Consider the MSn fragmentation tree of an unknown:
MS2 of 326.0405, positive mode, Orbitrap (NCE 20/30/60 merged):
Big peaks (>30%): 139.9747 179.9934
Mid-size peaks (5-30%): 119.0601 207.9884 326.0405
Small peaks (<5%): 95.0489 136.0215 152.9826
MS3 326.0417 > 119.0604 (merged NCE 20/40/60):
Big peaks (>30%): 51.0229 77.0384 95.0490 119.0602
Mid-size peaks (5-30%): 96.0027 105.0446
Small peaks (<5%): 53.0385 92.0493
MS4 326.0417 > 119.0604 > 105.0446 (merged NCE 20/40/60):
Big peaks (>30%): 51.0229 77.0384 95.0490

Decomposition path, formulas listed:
C16H12N3OS2+ -(C9H5NOS2)-> C7H7N2+ -(CH2)-> C6H5N2+
Adduct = [M+H]+
Formula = C16H11N3OS2
Smiles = c1ccc(-c2noc(Cc3nc(-c4cccs4)cs3)n2)cc1
